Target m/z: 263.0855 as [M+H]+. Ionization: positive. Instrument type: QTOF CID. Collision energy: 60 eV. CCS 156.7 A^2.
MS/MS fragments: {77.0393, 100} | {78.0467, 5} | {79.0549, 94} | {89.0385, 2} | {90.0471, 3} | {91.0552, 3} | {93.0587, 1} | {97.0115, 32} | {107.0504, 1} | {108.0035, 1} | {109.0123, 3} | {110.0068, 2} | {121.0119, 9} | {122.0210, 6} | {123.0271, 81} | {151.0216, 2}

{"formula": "C13H14N2O2S", "name": "3-cyclopropyl-N-[(5-methyl-1,2-oxazol-3-yl)methyl]thiophene-2-carboxamide", "smiles": "Cc1cc(CNC(=O)c2sccc2C2CC2)no1"}
